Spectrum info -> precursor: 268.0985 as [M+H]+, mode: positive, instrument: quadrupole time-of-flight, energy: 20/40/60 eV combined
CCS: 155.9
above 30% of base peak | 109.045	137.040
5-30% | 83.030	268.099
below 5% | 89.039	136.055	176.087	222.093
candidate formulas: C13H14FNO4 (+2.0 ppm), C10H15F2NO5 (-2.3 ppm), C10H19Cl2N3O (+2.6 ppm), C11H11F2N5O (-7.3 ppm); 20 CHNOPSFCl formulas within 10 ppm
formula: C13H14FNO4
fragments: 137.040 C8H6FO+, 109.045 C7H6F+
smiles: Cc1c(F)cccc1C(=O)NC1(C(=O)O)CCOC1
